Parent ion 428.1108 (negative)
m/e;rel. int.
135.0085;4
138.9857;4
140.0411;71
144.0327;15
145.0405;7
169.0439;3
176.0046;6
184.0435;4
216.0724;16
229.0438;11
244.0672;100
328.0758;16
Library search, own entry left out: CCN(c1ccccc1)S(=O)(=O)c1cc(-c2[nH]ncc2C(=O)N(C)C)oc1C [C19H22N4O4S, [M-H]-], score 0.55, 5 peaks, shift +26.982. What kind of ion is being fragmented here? [M-H]-. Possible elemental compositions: C21H23N3O3S2 (0.0 ppm), C23H18F3NO4 (-1.7 ppm), C14H26ClFN5O3PS (+3.3 ppm), C26H20FNO2S (-4.2 ppm); 110 CHNOPSFCl formulas within 5 ppm. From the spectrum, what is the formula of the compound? C21H23N3O3S2. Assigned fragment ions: 244.0672 C13H12N2OS-, 229.0438 C12H9N2OS-, 184.0435 C8H10NO2S-, 140.0411 C6H8N2S-, 138.9857 C6H3O2S-. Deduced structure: CC(C)c1csc(NC(=O)c2ccc(S(=O)(=O)N(C)Cc3ccccc3)cc2)n1. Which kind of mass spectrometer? Orbitrap ID-X. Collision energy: 60% (normalized).
